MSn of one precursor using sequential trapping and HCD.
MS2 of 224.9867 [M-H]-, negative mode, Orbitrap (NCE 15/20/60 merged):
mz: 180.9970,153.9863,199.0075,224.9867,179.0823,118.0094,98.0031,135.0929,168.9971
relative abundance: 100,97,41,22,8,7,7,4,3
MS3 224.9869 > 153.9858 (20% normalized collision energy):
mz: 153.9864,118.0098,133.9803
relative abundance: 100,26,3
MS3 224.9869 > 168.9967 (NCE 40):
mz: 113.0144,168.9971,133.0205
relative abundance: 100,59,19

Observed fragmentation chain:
C9H3ClFN2O2- -(C2O2)-> C7H3ClFN2-
formula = C9H4ClFN2O2
smiles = O=C(O)c1ncc2cc(Cl)c(F)cc2n1
